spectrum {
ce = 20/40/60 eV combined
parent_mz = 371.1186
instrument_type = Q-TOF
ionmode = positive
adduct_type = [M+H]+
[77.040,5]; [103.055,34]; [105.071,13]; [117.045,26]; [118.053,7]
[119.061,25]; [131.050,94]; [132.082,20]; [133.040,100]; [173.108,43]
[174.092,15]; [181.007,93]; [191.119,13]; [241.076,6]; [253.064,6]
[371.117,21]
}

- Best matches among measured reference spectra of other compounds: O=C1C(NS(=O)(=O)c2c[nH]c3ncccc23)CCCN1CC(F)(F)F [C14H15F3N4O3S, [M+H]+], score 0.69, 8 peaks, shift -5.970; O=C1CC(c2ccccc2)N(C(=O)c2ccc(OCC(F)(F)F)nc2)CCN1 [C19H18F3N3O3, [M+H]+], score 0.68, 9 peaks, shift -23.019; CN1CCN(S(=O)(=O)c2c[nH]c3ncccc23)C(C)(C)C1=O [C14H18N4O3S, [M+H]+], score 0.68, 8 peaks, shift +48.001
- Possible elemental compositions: C13H13F3N8O2 (-0.1 ppm), C10H17ClF6N6 (+1.6 ppm), C10H23ClN8OS2 (-3.1 ppm), C18H18N4O3S (+3.7 ppm), C13H27N2O4PS2 (-9.9 ppm); 123 CHNOPSFCl formulas within 10 ppm
- Write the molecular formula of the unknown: C18H18N4O3S
- Can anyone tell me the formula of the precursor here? C18H19N4O3S+
- Determine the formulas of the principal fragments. 181.007 C7H5N2O2S+; 174.092 C11H12NO+; 173.108 C11H13N2+; 132.082 C9H10N+; 131.050 C9H7O+; 119.061 C7H7N2+; 117.045 C7H5N2+; 103.055 C8H7+
- Neutral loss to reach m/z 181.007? C11H14N2O
- double_bond_equivalents: 12
- Please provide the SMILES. O=C1CC(c2ccccc2)N(S(=O)(=O)c2c[nH]c3ncccc23)CCN1
